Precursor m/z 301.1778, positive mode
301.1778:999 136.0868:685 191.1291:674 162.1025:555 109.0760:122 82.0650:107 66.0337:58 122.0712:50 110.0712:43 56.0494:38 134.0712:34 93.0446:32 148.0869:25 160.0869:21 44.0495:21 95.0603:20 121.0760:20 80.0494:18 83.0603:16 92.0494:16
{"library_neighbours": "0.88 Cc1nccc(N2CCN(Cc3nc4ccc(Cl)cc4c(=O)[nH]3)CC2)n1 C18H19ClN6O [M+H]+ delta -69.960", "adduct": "[M+H]+", "candidate_formulas": "C7H22ClFN10 (+1.3 ppm), C15H20N6O (+2.2 ppm), C14H24F4O2 (-2.4 ppm), C11H25FN2O6 (+2.9 ppm), C13H25N4O2P (-3.3 ppm); 9 CHNOPSFCl formulas within 5 ppm", "formula": "C15H20N6O", "groups": "tertiary amine, piperazine, pyrimidine", "smiles": "Cc1cc(N2CCN(Cc3nnc(C4CC4)o3)CC2)ncn1", "instrument": "Orbitrap ID-X, MSn scans merged into one pseudo-MS2", "collision_energy": "merged NCE 20/30/40/45/60"}
